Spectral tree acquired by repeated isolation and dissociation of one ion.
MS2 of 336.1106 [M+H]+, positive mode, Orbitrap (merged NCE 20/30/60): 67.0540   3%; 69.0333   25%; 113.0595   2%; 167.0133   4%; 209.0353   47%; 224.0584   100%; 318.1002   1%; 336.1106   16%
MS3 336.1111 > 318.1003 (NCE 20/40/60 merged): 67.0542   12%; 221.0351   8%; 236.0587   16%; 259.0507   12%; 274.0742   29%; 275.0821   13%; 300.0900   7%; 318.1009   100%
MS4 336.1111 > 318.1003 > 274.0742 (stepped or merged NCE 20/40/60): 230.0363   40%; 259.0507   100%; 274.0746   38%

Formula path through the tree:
C16H19ClN3O3+ -(H2O)-> C16H17ClN3O2+ -(C2H4O)-> C14H13ClN3O+
Formula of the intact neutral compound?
C16H18ClN3O3
Can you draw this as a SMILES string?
COc1ccc(Cl)cc1-c1cc(NC(=O)CC2CCOC2)n[nH]1
